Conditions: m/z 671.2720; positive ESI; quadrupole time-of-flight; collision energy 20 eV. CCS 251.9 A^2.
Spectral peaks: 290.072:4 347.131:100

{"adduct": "[2M+Na]+", "formula": "C12H19F3N4O3", "precursor_ion": "C24H38F6N8NaO6+"}
